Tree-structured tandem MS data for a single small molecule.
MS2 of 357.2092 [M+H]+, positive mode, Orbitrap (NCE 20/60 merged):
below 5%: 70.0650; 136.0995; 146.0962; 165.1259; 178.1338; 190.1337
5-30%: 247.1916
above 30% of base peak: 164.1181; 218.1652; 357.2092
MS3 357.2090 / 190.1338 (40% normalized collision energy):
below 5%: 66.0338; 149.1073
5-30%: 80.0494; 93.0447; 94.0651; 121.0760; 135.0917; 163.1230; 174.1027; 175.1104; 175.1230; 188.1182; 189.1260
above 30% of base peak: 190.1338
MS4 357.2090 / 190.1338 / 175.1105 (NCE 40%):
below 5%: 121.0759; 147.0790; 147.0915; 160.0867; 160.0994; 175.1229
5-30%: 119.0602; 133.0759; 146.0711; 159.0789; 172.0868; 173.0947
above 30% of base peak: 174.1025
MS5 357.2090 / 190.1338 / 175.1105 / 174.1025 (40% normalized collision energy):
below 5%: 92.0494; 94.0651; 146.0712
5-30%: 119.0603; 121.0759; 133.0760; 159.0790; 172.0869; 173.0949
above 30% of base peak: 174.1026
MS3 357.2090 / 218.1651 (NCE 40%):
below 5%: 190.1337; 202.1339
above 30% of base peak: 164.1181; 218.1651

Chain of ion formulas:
C17H27F2N4O2+, minus C6H11F2NO2 gives C11H16N3+, minus CH3 gives C10H13N3+, minus H gives C10H12N3+
C17H27F2N4O2+, minus C4H7F2NO2 gives C13H20N3+
- Formula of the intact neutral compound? C17H26F2N4O2
- Canonical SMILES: Cc1cc(N2CCC(N(C)C(=O)COC(F)F)CC2)nc(C(C)C)n1
